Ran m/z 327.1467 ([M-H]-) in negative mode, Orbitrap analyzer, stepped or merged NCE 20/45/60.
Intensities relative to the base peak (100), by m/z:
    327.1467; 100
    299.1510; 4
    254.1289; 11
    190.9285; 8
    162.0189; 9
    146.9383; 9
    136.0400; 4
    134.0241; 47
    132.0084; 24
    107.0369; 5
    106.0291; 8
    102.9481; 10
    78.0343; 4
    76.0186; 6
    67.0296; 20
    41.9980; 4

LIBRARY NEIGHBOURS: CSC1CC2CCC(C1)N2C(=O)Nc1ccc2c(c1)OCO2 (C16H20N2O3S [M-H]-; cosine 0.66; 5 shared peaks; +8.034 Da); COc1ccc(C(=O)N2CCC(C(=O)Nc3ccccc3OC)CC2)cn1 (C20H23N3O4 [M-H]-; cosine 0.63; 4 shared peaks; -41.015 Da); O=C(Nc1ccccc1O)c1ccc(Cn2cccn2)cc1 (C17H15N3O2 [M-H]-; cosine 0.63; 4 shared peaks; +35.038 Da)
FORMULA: C17H20N4O3
FRAGMENTS: 254.1289 C15H16N3O-, 162.0189 C8H4NO3-, 134.0241 C7H4NO2-, 132.0084 C7H2NO2-, 67.0296 C3H3N2-
SMILES: O=C(Nc1ccc2c(c1)OCO2)N1CCC(Cn2cccn2)CC1
